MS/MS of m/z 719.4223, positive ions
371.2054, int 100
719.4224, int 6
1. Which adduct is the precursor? [2M+Na]+
2. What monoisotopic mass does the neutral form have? 348.2161
3. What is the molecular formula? C18H28N4O3
4. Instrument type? Bruker timsTOF Pro 2
5. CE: 20 eV
6. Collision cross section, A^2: 277.2
